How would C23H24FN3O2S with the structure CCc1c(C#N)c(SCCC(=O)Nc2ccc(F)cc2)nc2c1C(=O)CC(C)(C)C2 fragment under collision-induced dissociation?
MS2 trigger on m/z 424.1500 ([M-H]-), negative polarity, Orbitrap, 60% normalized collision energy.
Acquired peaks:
- INTENSE: 259.091 [C14H15N2OS-]
- MODERATE: 217.080 [C12H13N2S-], 243.060 [C13H11N2OS-]
- FAINT: 57.975, 177.049 [C9H9N2S-], 244.068 [C13H12N2OS-]
